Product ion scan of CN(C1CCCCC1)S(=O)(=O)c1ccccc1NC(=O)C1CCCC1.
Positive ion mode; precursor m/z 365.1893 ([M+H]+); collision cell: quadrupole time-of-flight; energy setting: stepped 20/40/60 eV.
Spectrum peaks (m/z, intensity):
252.070:100 69.070:37 114.128:36 97.065:13 254.068:7 92.050:7 156.012:6 187.054:5
Collision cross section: 181.1
